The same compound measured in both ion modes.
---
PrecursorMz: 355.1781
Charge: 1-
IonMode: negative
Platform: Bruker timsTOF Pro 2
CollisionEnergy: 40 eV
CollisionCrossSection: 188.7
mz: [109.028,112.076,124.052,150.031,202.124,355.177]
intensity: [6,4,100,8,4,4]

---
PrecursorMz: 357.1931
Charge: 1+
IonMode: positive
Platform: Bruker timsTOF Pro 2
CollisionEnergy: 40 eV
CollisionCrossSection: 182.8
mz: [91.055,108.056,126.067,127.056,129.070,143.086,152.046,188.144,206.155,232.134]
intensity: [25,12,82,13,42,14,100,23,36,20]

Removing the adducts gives 356.1854 from 355.1781 as [M-H]-, 356.1858 from 357.1931 as [M+H]+.
1. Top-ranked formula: C19H24N4O3
2. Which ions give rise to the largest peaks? from the [M-H]- precursor, 202.124 C13H16NO-; 150.031 C6H4N3O2-; 124.052 C5H6N3O-; 112.076 C6H10NO-
3. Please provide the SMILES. COc1nccc(NC(=O)N2CCCC(CO)(Cc3ccccc3)C2)n1
